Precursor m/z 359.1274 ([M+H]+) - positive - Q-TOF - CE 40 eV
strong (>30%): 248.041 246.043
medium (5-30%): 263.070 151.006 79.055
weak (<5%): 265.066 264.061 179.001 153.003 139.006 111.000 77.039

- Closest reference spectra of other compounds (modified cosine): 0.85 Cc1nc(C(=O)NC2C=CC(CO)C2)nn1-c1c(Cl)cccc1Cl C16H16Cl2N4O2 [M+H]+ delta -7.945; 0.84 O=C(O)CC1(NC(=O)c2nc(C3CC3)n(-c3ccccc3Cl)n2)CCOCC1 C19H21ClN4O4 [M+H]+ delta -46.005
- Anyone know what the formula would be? C18H19ClN4O2
- In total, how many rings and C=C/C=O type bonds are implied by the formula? 11
- SMILES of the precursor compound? O=C(NC1C=CC(CO)C1)c1nc(C2CC2)n(-c2ccccc2Cl)n1
